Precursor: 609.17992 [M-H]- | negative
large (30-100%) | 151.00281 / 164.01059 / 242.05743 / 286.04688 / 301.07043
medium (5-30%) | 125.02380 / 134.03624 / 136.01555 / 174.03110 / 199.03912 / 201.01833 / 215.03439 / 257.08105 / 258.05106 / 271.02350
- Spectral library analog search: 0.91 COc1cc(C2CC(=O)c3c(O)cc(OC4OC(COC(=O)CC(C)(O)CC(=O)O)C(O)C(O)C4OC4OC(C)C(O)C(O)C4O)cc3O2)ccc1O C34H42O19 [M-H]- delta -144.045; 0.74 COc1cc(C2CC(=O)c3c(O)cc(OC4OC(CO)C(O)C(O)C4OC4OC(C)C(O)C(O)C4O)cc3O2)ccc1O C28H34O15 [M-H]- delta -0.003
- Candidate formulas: C19H37Cl2FN8O7S (+0.8 ppm), C33H36Cl2F4S (+3.5 ppm), C21H37Cl2F5N2O8 (+4.1 ppm), C28H34O15 (-4.2 ppm), C30H28F6N2O5 (-5.0 ppm); 447 CHNOPSFCl formulas within 5 ppm
- Identify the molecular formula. C28H34O15
- SMILES: COc1ccc(C2CC(=O)c3c(O)cc(OC4OC(COC5OC(C)C(O)C(O)C5O)C(O)C(O)C4O)cc3O2)cc1O
- Compound: hesperidin
- Instrument: Orbitrap ID-X
- CE: NCE 60
